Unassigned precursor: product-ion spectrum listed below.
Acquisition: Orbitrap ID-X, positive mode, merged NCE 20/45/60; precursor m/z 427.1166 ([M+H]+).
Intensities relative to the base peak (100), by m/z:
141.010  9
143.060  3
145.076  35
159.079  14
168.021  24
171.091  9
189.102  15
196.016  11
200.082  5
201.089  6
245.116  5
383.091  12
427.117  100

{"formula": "C21H19ClN4O4", "groups": "lactam, aniline nitrogen, benzene ring, morpholine, aryl chloride", "smiles": "O=C1COc2ccc(Cl)cc2N1Cc1nc(-c2ccc(N3CCOCC3)cc2)no1", "name": "6-CHLORO-4-({3-[4-(MORPHOLIN-4-YL)PHENYL]-1,2,4-OXADIAZOL-5-YL}METHYL)-3,4-DIHYDRO-2H-1,4-BENZOXAZIN-3-ONE"}
